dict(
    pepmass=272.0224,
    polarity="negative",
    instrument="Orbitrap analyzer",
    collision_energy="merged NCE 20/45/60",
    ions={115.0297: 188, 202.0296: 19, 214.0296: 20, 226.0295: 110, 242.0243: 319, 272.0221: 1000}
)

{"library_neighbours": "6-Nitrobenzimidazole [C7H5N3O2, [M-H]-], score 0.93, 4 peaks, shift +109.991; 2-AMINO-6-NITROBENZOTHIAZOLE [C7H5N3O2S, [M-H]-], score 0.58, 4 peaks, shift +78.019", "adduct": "[M-H]-", "formula": "C13H8ClN3O2", "fragments": "242.0243 C13H7ClN2O-, 226.0295 C13H7ClN2-, 115.0297 C7H3N2-", "smiles": "O=[N+]([O-])c1ccc2nc(-c3ccc(Cl)cc3)[nH]c2c1"}
